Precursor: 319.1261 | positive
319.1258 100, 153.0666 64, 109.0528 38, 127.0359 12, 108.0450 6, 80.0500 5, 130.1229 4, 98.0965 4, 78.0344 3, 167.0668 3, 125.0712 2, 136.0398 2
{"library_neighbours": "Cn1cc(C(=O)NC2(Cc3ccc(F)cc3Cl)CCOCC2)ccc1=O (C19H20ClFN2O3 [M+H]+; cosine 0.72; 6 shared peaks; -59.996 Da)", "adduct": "[M+H]+", "neutral_mass": "318.1180", "formula": "C17H16F2N2O2", "precursor_ion": "C17H17F2N2O2+", "rdbe": "10", "groups": "amide; benzene ring; pyridine; aryl fluoride", "smiles": "C(=O)(NC(c1cc(F)ccc1F)C1CC1)c1ccn(C)c(=O)c1", "name": "N-[cyclopropyl(2,5-difluorophenyl)methyl]-1-methyl-2-oxo-1,2-dihydropyridine-4-carboxamide", "instrument": "Bruker timsTOF Pro 2", "collision_energy": "stepped 20/40/60 eV", "ccs": "180.8"}
